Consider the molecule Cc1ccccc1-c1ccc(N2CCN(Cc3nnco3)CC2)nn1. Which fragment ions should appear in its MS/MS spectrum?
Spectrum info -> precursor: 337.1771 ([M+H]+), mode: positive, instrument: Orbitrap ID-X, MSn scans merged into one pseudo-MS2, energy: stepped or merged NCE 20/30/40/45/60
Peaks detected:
s, > 30 %: 212.1182 [C13H14N3+] 267.1604 [C16H19N4+] 337.1770 [C18H21N6O+]
m, 5–30 %: 44.0494 [C2H6N+] 80.0492 [C5H6N+] 82.0649 [C5H8N+] 91.0541 [C7H7+] 169.0759 [C11H9N2+] 186.1024 [C11H12N3+] 210.1025 [C13H12N3+] 238.1338 [C15H16N3+]
w, ≤ 5 %: 115.0541
